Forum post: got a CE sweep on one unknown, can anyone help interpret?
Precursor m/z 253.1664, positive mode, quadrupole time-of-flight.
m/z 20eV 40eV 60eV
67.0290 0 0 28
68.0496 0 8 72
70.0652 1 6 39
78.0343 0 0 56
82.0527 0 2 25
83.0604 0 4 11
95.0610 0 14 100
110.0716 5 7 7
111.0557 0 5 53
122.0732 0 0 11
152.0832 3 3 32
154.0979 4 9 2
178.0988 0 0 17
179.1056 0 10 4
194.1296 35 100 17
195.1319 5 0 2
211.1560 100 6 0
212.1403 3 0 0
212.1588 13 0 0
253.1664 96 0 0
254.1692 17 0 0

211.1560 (C10H19N4O+) rules the low-energy spectrum, and 95.0610 (C5H7N2+) rules the high-energy one.
- In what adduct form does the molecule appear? [M+H]+
- Assigned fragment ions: 211.1560 C10H19N4O+; 194.1296 C10H16N3O+; 152.0832 C7H10N3O+; 122.0732 C6H8N3+; 111.0557 C5H7N2O+; 95.0610 C5H7N2+; 83.0604 C4H7N2+; 82.0527 C4H6N2+
- Molecular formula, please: C12H20N4O2
- Molecular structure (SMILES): C1C(NC(C)=O)CCN1c1noc(C(C)(C)C)n1
